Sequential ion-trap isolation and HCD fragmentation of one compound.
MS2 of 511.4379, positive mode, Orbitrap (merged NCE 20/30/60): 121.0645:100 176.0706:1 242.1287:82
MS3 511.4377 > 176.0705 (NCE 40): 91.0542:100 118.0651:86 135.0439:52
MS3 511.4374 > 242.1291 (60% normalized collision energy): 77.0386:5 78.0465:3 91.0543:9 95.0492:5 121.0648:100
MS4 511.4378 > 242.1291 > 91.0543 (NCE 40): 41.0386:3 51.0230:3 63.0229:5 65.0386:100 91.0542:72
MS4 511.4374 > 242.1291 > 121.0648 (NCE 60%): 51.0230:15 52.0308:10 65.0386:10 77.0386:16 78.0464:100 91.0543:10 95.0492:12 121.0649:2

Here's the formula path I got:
C32H55N4O+ -(C18H39N)-> C14H16N3O+ -(C7H9N3O)-> C7H7+
C32H55N4O+ -(C18H39N)-> C14H16N3O+ -(C6H7N3)-> C8H9O+
Selected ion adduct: [M]+. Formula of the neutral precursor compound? C32H55N4O+. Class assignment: Benzenoids > Phenol ethers > Anisoles. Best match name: thonzonium. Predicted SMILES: [N+](C)(C)(CCCCCCCCCCCCCCCC)CCN(Cc1ccc(OC)cc1)c1ncccn1.
